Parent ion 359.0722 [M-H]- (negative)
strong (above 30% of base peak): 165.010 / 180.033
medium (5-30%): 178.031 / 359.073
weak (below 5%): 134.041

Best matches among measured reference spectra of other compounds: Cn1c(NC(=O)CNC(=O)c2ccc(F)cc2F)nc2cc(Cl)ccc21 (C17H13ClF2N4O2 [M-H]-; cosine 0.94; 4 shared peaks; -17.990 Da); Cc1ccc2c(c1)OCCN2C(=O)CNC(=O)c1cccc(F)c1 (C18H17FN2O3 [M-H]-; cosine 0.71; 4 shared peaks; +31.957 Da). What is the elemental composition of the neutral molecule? C17H14ClFN4O2. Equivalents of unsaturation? 12. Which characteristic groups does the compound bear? amide; benzene ring; imidazole; aryl fluoride; aryl chloride. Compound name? N-(5-chloro-1-methyl-1H-1,3-benzodiazol-2-yl)-2-[(2-fluorophenyl)formamido]acetamide. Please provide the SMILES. Cn1c(NC(=O)CNC(=O)c2ccccc2F)nc2cc(Cl)ccc21. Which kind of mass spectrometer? Bruker timsTOF Pro 2. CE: stepped 20/40/60 eV. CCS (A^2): 188.2.
